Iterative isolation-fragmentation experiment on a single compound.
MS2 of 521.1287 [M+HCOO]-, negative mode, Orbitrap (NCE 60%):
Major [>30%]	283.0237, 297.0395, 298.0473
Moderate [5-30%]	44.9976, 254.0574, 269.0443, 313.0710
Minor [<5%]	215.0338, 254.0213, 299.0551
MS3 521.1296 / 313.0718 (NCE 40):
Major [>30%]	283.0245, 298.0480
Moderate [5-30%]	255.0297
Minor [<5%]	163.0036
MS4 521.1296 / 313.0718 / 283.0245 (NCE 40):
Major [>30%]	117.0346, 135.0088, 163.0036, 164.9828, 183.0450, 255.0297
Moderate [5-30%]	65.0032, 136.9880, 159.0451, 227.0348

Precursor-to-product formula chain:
C24H25O13-, minus C7H12O7 gives C17H13O6-, minus C2H6 gives C15H7O6-
Formula	C23H24O11
Class	Phenylpropanoids and polyketides / Flavonoids
Smiles	c1c(OC2OC(CO)C(O)C(O)C2O)c(OC)c(O)c2c(=O)cc(-c3ccc(OC)cc3)oc12
Name	linaroside
